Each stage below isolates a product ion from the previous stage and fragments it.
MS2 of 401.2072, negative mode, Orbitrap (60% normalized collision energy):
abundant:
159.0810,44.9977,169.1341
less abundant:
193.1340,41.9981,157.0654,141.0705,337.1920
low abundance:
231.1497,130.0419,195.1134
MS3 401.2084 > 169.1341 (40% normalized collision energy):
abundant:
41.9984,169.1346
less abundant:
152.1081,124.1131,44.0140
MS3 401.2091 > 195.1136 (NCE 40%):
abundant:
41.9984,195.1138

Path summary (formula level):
C22H29N2O5- -(C13H12O4)-> C9H17N2O-
C22H29N2O5- -(C12H14O3)-> C10H15N2O2-
Adduct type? [M+HCOO]-. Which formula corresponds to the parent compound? C21H28N2O3. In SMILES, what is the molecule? CC1(C)CCC(NC(=O)C2CC23CCOc2ccccc23)(C(N)=O)CC1.
